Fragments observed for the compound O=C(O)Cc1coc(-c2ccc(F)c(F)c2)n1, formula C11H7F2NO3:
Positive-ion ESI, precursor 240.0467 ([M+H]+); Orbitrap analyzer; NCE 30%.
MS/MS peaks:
| m/z | rel. int. | ion |
|---|---|---|
| 139.0353 | 100 |  |
| 166.0463 | 61 | C9H6F2N+ |
| 194.0412 | 64 | C10H6F2NO+ |
| 212.0519 | 11 | C10H8F2NO2+ |
